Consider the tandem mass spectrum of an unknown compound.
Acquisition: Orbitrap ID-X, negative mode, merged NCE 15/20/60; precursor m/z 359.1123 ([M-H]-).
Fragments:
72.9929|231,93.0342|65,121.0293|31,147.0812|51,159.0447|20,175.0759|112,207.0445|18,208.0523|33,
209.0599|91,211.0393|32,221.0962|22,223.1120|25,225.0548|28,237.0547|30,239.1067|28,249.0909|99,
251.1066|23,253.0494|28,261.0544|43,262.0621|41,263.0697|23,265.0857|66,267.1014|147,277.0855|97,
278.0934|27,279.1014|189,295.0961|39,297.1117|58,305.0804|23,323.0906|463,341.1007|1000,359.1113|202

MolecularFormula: C19H20O7
Which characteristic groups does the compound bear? ketone; phenol; alcohol; benzene ring; epoxide
Inferred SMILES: CC1CC(=O)C2C(O)(C1)CC(O)C13OC21C(=O)c1cccc(O)c1C3O
